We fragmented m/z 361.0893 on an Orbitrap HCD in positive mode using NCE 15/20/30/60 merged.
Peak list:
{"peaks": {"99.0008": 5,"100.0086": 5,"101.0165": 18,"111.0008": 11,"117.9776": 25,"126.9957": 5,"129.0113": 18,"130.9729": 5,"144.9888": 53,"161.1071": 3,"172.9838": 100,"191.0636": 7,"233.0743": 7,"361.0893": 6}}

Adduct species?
[M+H]+
MolecularFormula:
C15H16N6OS2
Candidate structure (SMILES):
c1cnc(NC(=O)CSc2nnnn2-c2c(C)cc(C)cc2C)s1
